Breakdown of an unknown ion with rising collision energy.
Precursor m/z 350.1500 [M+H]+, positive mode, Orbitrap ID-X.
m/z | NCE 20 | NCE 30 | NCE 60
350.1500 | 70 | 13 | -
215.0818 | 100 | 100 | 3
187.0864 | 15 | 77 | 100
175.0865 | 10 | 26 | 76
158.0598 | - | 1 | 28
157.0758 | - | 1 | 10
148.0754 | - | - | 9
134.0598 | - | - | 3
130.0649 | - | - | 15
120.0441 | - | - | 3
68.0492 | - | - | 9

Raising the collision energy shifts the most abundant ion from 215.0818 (C12H11N2O2+) to 187.0864 (C11H11N2O+).
1. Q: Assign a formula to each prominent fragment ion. 215.0818 C12H11N2O2+; 187.0864 C11H11N2O+; 175.0865 C10H11N2O+; 158.0598 C10H8NO+; 157.0758 C10H9N2+; 130.0649 C9H8N+
2. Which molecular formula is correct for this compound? C20H19N3O3
3. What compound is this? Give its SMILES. c12ccccc1nc(CC)nc2OCC(=O)Nc1cccc(C(C)=O)c1
